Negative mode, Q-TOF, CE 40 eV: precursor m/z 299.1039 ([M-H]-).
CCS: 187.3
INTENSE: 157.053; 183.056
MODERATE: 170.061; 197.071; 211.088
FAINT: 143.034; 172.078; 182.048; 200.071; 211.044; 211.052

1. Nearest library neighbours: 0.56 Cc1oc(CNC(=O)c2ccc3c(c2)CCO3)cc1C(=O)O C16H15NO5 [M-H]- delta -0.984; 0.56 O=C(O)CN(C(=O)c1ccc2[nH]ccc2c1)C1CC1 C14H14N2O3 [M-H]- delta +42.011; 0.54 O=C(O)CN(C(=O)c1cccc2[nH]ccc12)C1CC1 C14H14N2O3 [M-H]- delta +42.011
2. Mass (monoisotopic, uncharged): 300.1110
3. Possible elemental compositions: C16H16N2O4 (+0.6 ppm), C11H19F3N2O2S (-2.5 ppm), C10H18F2N2O6 (-7.1 ppm), C16H17ClN4 (-10.0 ppm); 43 CHNOPSFCl formulas within 10 ppm
4. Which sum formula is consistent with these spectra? C16H16N2O4
5. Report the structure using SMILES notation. COc1ccc2nc(C(=O)N(CC(=O)O)C3CC3)ccc2c1
6. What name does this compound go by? 2-[N-cyclopropyl-1-(6-methoxyquinolin-2-yl)formamido]acetic acid
